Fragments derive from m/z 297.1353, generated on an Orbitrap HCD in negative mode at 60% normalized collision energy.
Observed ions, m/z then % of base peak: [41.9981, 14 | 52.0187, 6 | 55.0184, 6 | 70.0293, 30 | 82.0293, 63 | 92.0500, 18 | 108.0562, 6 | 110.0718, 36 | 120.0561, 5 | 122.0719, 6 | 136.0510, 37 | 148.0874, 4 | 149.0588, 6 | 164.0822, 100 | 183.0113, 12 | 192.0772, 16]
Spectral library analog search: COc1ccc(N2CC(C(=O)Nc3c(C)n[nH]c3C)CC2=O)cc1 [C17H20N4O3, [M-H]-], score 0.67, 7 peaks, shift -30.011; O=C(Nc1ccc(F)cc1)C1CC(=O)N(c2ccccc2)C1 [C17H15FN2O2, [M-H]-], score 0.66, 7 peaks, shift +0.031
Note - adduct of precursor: [M-H]-
Formulas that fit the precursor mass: C13H22ClF3N2 (+0.7 ppm), C8H22N6O4S (+0.8 ppm), C16H18N4O2 (-1.3 ppm), C11H19ClN8 (+1.5 ppm); 15 CHNOPSFCl formulas within 5 ppm
Deduce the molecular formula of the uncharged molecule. C16H18N4O2
Structure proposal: Cc1n[nH]c(C)c1NC(=O)C1CC(=O)N(c2ccccc2)C1
